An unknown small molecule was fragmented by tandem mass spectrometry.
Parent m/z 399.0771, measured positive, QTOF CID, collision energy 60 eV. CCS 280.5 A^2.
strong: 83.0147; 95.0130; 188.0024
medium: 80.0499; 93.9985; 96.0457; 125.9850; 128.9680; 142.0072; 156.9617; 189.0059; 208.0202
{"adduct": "[M+H]+", "formula": "C17H19ClN2O5S", "groups": "amide; sulfonamide; benzene ring; furan; aryl chloride", "smiles": "C1(COc2ccc(Cl)cc2NC(=O)c2coc(S(=O)(=O)NC)c2)CCC1"}
